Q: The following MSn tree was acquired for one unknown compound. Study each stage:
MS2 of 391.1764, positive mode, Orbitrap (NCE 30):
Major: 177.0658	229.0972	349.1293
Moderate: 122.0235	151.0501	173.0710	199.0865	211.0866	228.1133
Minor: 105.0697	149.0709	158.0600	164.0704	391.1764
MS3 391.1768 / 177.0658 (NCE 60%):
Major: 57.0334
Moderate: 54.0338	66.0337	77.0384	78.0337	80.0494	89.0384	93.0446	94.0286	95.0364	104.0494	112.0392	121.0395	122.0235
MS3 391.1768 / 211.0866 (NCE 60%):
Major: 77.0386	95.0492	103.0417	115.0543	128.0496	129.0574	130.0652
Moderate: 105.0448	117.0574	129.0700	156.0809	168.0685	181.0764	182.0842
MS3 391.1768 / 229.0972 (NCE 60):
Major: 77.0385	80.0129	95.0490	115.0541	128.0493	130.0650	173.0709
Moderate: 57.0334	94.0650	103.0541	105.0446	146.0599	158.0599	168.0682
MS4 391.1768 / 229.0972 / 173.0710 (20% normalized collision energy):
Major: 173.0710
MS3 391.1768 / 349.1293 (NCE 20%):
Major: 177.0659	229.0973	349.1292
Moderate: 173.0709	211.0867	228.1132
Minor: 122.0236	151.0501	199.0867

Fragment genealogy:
C22H23N4O3+, minus C13H14N2O gives C9H9N2O2+
C22H23N4O3+, minus C9H12N2O2 gives C13H11N2O+
C22H23N4O3+, minus C3H6 gives C19H17N4O3+
Question: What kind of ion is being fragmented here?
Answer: [M+H]+
Question: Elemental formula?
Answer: C22H22N4O3
Question: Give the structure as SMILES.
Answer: CC(C)Oc1ccc(C(=O)N2CC(n3nc(-c4ccccc4)ccc3=O)C2)cn1
